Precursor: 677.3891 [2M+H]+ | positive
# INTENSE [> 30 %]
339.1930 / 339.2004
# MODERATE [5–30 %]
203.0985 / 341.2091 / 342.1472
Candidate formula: C20H23FN4. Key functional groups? tertiary amine; nitrile; benzene ring; pyrrolidine; imidazole; aryl fluoride. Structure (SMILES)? Cc1nc2c(n1C1CCN(Cc3cc(C#N)ccc3F)C1)CCCC2. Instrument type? Bruker timsTOF Pro 2. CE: 20/40/60 eV combined. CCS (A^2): 247.6.
